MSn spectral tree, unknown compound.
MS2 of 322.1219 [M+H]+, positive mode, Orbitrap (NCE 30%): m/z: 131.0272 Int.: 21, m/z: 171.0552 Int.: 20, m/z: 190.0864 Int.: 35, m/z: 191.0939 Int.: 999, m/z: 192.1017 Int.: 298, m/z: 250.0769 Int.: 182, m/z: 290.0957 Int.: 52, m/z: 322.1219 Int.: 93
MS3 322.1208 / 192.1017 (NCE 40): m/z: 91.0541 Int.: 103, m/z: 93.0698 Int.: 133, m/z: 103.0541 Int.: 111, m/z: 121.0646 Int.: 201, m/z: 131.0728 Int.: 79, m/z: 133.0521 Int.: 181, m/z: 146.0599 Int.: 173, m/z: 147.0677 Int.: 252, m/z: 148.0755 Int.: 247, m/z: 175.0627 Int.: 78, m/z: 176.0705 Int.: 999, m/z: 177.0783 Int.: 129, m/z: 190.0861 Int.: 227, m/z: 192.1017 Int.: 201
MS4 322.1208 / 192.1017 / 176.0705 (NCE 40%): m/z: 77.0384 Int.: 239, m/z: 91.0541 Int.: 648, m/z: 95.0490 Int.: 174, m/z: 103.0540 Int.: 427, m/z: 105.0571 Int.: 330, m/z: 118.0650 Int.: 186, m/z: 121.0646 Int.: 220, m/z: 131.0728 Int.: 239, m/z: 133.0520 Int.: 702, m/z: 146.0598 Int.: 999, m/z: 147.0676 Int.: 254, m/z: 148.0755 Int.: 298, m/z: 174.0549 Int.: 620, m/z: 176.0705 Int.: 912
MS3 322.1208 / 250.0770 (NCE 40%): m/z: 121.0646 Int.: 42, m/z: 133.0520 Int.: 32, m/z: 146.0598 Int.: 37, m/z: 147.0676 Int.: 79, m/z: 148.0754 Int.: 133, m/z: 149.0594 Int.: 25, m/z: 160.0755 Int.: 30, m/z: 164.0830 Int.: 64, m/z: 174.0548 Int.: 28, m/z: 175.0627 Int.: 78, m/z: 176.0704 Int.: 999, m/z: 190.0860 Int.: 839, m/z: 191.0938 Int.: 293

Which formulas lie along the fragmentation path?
C15H20N3O3S+, minus C4H6N2OS gives C11H14NO2+, minus CH4 gives C10H10NO2+
{"formula": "C15H19N3O3S", "smiles": "COCc1nsc(N2CCc3cc(OC)c(OC)cc3C2)n1"}
